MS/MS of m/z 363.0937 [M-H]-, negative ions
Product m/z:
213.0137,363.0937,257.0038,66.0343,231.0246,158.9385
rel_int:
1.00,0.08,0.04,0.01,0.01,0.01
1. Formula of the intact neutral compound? C16H14F6N2O
2. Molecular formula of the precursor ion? C16H13F6N2O-
3. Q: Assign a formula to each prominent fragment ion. 213.0137 C8H3F6-
4. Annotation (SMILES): O=C(NCCCn1cccc1)c1cc(C(F)(F)F)cc(C(F)(F)F)c1
5. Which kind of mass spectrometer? Orbitrap ID-X
6. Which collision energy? 30% (normalized)
